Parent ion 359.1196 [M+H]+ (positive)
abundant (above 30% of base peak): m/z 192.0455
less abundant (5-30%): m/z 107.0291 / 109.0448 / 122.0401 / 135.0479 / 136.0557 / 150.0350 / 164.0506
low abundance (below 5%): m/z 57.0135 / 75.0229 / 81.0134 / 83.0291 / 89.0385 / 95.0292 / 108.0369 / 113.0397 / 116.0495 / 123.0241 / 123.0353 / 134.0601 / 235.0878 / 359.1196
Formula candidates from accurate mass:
C13H17F2N6O2P (+1.3 ppm), C19H16F2N2O3 (-1.6 ppm), C8H18F4N4O7 (+3.2 ppm); 53 CHNOPSFCl formulas within 5 ppm
Q: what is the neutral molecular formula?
C19H16F2N2O3
Annotate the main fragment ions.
192.0455 C10H7FNO2+, 164.0506 C9H7FNO+, 136.0557 C8H7FN+
Which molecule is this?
7-fluoro-6-(6-fluoro-2,3,4,5-tetrahydro-1,4-benzoxazepine-4-carbonyl)-1,2,3,4-tetrahydroquinolin-2-one
Propose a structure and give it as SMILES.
O=C1CCc2cc(C(=O)N3CCOc4cccc(F)c4C3)c(F)cc2N1
Instrument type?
Orbitrap ID-X, MSn scans merged into one pseudo-MS2
Which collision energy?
NCE 20/30/40/60 merged
